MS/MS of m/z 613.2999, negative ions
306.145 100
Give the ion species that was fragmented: [2M-H]-. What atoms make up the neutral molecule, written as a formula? C15H21N3O4. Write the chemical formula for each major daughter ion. 306.145 C15H20N3O4-. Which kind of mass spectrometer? Bruker timsTOF Pro 2. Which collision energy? 20 eV. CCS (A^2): 248.4.
